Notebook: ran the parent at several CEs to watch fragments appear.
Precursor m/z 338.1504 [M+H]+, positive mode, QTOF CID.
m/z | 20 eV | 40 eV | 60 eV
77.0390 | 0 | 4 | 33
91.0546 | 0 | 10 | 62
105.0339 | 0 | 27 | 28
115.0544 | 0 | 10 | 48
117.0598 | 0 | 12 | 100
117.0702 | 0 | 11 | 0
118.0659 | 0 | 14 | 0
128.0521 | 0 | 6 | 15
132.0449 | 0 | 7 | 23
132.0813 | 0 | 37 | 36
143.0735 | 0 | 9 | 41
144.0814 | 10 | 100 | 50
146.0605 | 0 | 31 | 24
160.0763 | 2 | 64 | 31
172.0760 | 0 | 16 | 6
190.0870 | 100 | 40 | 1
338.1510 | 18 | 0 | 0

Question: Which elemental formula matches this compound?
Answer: C19H19N3O3
Question: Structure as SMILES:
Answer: Cc1nc2cc(NC(=O)c3ccccc3N3CCOCC3)ccc2o1
